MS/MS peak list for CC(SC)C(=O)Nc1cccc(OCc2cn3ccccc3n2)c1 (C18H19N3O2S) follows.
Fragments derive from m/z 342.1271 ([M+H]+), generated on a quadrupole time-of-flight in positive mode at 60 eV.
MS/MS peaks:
131.0610   100 "C8H7N2+", 105.0453   85, 78.0340   20 "C5H4N+"
Ion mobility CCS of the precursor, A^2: 179.1
